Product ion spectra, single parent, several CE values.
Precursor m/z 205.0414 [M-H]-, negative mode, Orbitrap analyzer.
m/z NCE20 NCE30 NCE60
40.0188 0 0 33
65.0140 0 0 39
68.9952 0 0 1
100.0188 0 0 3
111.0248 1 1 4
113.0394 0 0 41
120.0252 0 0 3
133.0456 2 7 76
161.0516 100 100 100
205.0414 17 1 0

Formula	C10H7FN2O2
Smiles	c1n[nH]c(-c2ccc(F)cc2)c1C(=O)O
